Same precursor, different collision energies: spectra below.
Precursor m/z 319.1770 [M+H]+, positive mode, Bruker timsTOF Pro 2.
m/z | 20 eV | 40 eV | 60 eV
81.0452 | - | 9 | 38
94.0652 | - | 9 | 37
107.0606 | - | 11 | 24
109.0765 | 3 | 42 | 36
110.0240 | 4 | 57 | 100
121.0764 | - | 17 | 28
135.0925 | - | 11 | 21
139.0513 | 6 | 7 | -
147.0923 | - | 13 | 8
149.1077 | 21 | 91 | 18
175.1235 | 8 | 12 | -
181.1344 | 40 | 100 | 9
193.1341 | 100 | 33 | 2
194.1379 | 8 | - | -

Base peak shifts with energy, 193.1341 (C11H17N2O+) first, then 110.0240 (C5H4NO2+) at the top of the ramp.
Peak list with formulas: 193.1341 C11H17N2O+; 181.1344 C10H17N2O+; 175.1235 C11H15N2+; 149.1077 C9H13N2+; 147.0923 C9H11N2+; 135.0925 C8H11N2+; 121.0764 C7H9N2+; 110.0240 C5H4NO2+. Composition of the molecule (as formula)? C16H22N4O3. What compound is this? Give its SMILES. CCn1cc(C2OCCCC2CNC(=O)c2ncoc2C)cn1.
